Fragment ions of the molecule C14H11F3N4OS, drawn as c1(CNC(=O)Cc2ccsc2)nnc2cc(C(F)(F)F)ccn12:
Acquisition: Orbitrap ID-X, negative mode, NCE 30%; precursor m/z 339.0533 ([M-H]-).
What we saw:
242.0410=100%
241.0332=22%
186.0276=46% C7H3F3N3-
